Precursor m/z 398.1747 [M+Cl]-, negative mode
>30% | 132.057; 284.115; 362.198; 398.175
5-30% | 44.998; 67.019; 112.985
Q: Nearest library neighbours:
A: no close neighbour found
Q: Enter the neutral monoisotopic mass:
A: 363.2059
Q: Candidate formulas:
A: C21H25N5O (-1.7 ppm), C18H31F2NO2S (+2.6 ppm), C14H30N5O4P (+4.8 ppm); 15 CHNOPSFCl formulas within 5 ppm
Q: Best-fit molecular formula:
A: C21H25N5O
Q: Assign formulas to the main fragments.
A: 362.198 C21H24N5O-, 132.057 C7H6N3-, 67.019 C4H3O-
Q: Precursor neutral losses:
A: ClH (hydrogen chloride) to 362.198
Q: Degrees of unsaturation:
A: 12
Q: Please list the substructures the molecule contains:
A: amide; benzene ring; imidazole; pyrazole
Q: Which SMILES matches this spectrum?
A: O=C(Nc1ccc2[nH]ncc2c1)C1CCn2c(cnc2C2CCCCC2)C1
Q: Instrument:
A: Orbitrap ID-X
Q: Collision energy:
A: NCE 15/20/60 merged
